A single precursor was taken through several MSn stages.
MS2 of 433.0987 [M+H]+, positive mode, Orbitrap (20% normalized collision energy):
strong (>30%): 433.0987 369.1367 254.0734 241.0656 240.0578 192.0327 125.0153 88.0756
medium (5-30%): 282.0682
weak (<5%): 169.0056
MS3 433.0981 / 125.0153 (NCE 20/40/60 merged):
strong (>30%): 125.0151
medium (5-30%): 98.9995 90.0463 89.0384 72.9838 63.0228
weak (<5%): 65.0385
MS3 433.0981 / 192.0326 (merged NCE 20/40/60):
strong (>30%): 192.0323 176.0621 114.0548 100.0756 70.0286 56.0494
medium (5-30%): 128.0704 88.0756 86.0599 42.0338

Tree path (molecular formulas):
C21H22ClN2O4S+, minus C14H16N2O4S gives C7H6Cl+
C21H22ClN2O4S+, minus C15H12ClN gives C6H10NO4S+
1. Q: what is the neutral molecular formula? C21H21ClN2O4S
2. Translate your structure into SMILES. C(C(=O)N1CCOCC1)S(=O)(=O)c1cn(Cc2ccc(Cl)cc2)c2ccccc12
